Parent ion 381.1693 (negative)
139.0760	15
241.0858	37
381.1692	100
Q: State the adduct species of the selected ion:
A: [M-H]-
Q: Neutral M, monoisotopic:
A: 382.1780
Q: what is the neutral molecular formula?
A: C23H26O5
Q: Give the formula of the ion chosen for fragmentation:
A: C23H25O5-
Q: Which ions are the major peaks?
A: 241.0858 C15H13O3-, 139.0760 C8H11O2-
Q: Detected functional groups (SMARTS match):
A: ketone; phenol; benzene ring
Q: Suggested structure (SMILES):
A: CC1(C)CC(=O)C2=C(C1)OC1=C(C(=O)CC(C)(C)C1)C2c1ccc(O)cc1O
Q: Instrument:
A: Orbitrap ID-X
Q: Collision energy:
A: 20% (normalized)
